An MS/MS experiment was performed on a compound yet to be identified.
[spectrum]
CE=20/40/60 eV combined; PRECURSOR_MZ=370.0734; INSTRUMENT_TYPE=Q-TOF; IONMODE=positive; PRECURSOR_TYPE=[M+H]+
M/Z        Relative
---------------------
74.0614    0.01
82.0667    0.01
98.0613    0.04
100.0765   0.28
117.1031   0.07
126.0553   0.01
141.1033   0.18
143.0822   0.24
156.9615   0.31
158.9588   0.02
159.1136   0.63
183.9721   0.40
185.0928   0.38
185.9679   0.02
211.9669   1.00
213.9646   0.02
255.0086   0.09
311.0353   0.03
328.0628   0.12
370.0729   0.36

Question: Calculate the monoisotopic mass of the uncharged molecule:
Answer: 369.0647
Question: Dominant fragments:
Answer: 211.9669 C9H4Cl2NO+; 183.9721 C8H4Cl2N+; 159.1136 C7H15N2O2+
Question: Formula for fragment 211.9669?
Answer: C9H4Cl2NO+
Question: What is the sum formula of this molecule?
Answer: C16H17Cl2N3O3
Question: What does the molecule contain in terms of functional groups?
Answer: amide, benzene ring, indole, morpholine, aryl chloride
Question: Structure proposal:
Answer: CC(=O)NCC1CN(C(=O)c2[nH]c3ccc(Cl)cc3c2Cl)CCO1
